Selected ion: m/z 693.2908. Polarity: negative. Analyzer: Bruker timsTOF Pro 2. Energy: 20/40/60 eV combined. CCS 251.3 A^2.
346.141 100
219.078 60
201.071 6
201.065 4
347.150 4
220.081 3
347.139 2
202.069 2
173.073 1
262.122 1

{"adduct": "[2M-H]-", "neutral_mass": "347.1481", "formula": "C17H21N3O5", "fragments": "346.141 C17H20N3O5-, 219.078 C11H11N2O3-, 201.065 C11H9N2O2-", "smiles": "O=C(O)CC1CN(C(=O)C2CC(=O)N(Cc3ccccn3)C2)CCO1"}
